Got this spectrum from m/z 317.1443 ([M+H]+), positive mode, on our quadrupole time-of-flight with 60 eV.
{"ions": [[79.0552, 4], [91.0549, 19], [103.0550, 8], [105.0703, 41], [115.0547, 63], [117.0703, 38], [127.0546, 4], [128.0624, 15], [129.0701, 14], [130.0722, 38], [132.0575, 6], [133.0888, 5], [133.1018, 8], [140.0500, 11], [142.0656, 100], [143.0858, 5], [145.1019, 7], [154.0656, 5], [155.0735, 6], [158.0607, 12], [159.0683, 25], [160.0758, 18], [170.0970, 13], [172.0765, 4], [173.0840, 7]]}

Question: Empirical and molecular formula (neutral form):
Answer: C16H20N4OS
Question: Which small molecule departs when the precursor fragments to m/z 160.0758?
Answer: C6H11N3S
Question: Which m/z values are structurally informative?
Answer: 91.0549 = benzyl/tropylium
Question: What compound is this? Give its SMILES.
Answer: CCc1ccc2c(c1)CCN(C(=O)NC(C)c1csnn1)C2
